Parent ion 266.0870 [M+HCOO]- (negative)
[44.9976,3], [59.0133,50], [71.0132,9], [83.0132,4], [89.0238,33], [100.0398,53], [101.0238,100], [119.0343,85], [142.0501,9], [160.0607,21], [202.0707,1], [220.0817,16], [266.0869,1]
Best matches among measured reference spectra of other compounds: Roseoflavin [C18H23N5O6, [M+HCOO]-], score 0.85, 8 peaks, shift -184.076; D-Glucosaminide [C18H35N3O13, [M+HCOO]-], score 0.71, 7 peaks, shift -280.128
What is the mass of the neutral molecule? 221.0899
Give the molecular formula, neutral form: C8H15NO6
NP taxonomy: Carbohydrates > Aminosugars and aminoglycosides
Enter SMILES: CC(=O)NC(C=O)C(O)C(O)C(O)CO
Reported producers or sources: Phaseolus vulgaris, Homo sapiens
Instrument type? Orbitrap ID-X
Collision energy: NCE 15%
